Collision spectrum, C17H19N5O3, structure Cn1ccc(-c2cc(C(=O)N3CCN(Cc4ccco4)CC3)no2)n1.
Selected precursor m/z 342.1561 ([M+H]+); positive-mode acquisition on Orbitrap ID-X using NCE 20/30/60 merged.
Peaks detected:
81.033 100
113.070 33
53.038 19
342.156 6
85.076 5
260.114 3
71.060 3
109.039 2
